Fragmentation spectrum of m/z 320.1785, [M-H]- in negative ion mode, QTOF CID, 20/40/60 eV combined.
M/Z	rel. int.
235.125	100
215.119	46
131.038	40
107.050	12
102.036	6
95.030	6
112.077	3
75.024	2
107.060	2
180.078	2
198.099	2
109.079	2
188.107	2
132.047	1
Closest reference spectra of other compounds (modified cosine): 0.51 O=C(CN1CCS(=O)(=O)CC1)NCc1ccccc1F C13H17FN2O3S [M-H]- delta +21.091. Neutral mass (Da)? 321.1853. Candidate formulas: C17H24FN3O2 (+1.6 ppm), C12H25ClFN7 (+4.3 ppm), C14H28FN3O2S (-8.9 ppm); 17 CHNOPSFCl formulas within 10 ppm. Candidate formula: C17H24FN3O2. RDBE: 7. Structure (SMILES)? CC(C)NC(=O)N1CCCC(C(=O)NCc2ccccc2F)C1.
